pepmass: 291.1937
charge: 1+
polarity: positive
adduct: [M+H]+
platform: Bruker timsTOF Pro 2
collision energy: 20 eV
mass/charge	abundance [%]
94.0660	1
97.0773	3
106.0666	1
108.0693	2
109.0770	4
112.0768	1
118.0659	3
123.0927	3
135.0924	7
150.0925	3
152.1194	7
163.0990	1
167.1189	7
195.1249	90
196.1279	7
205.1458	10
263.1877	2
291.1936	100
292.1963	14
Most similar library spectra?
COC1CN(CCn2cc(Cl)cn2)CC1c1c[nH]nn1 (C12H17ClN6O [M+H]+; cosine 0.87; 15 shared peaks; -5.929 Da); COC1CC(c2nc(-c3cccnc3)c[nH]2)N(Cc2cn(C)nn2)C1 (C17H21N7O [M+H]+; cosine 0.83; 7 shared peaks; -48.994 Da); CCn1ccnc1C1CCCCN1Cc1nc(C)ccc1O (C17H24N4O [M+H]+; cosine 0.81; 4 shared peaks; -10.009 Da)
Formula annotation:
C14H22N6O
Annotation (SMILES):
COC1CN(CCn2nc(C)cc2C)CC1c1c[nH]nn1
